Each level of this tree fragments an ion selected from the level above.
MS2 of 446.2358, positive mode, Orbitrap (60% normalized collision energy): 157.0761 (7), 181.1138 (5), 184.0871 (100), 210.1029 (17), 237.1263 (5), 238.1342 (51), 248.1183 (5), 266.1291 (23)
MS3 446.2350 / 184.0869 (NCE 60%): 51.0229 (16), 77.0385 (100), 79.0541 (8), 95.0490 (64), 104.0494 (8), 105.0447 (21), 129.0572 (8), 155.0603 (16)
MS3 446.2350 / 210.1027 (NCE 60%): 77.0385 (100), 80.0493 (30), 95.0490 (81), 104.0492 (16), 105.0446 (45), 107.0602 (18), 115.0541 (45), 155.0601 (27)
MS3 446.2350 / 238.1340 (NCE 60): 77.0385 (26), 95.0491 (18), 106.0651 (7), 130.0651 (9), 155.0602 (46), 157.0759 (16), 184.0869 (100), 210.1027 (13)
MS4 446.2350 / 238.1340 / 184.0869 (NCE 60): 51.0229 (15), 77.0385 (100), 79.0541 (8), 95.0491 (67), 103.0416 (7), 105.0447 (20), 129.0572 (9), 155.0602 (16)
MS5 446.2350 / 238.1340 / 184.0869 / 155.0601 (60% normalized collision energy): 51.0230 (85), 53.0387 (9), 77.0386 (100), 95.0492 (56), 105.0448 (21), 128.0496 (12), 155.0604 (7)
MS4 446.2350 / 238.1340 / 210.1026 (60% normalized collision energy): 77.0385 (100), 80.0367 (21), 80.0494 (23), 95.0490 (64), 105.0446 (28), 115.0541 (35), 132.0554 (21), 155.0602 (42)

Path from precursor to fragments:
C26H29FN5O+, minus C15H19FN2O gives C11H10N3+
C26H29FN5O+, minus C13H17FN2O gives C13H12N3+
C26H29FN5O+, minus C11H13FN2O gives C15H16N3+, minus C4H6 gives C11H10N3+, minus CH3N gives C10H7N2+
C26H29FN5O+, minus C11H13FN2O gives C15H16N3+, minus C2H4 gives C13H12N3+
Name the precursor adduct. [M+H]+. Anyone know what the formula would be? C26H28FN5O. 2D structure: O=C(C1CCN(c2ccc(-c3ccccc3)nn2)CC1)N1CCN(c2ccccc2F)CC1.
